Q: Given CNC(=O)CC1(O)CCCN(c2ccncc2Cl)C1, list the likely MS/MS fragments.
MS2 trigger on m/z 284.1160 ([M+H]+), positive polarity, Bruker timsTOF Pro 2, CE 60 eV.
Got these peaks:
m/z (Th):
78.0349 79.0431 79.0557 93.0583 105.0455 111.9959 113.0036 114.0114 119.0615 127.0193 128.0143 128.0272 129.0223 133.0768 141.0223 147.0926 155.0381 169.0536 183.0328 211.0640
rel_int:
0.12 0.05 0.04 0.04 0.06 0.04 0.44 0.43 0.15 0.08 0.04 0.17 0.26 0.08 1.00 0.08 0.46 0.06 0.04 0.33
label:
[C5H4N+] [C5H5N+] [C6H7+] [C6H7N+] [C6H5N2+] [C5H3ClN+] - [C5H5ClN+] - - - - [C5H6ClN2+] [C8H9N2+] [C6H6ClN2+] - [C7H8ClN2+] [C8H10ClN2+] [C8H8ClN2O+] [C10H12ClN2O+]
CCS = 162.5
